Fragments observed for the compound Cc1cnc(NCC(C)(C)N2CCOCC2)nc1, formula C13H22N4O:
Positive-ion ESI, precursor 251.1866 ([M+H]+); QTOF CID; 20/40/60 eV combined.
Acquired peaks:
[88.0759, 3] C4H10NO+; [93.0447, 6] C5H5N2+; [110.0716, 23] C5H8N3+; [122.0716, 8] C6H8N3+; [134.0715, 3]; [142.1229, 4] C8H16NO+;
[164.1187, 100] C9H14N3+; [251.1871, 15] C13H23N4O+
CCS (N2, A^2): 155.6
